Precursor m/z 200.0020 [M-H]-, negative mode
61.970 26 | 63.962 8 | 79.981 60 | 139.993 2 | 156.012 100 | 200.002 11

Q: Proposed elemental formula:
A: C7H7NO4S
Q: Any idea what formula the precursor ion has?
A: C7H6NO4S-
Q: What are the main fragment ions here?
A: 156.012 C6H6NO2S-; 79.981 H2NO2S-; 63.962 O2S-; 61.970 NOS-
Q: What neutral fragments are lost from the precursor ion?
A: CO2 (carbon dioxide) to 156.012
Q: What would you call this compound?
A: 4-Sulfamoylbenzoic acid
Q: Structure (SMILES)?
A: O=S(N)(=O)c1ccc(C(=O)O)cc1
Q: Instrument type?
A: Orbitrap ID-X
Q: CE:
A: NCE 20/30/60 merged
